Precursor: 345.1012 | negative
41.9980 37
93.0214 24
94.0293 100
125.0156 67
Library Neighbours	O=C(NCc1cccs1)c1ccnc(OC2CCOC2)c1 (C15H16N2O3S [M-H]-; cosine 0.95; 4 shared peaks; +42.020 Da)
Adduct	[M-H]-
Formula	C18H19ClN2O3
Precursor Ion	C18H18ClN2O3-
Fragments	94.0293 C5H4NO-, 41.9980 CNO-
Smiles	Clc1ccc(CCNC(=O)c2ccnc(OC3CCOC3)c2)cc1
Name	N-[2-(4-chlorophenyl)ethyl]-2-(oxolan-3-yloxy)pyridine-4-carboxamide
Instrument	Orbitrap ID-X
Collision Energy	NCE 45%
